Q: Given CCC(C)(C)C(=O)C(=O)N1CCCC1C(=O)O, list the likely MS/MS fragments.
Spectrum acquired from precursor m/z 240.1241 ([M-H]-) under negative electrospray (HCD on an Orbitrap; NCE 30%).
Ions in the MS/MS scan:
(40.0189;37)
(66.0345;34)
(96.0449;11)
(140.1077;13)
(168.1389;100)
(240.1230;15)
